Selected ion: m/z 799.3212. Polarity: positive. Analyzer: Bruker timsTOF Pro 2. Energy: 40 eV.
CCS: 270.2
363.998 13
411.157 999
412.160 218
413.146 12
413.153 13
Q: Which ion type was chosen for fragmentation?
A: [2M+Na]+
Q: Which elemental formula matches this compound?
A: C20H25ClN4O2
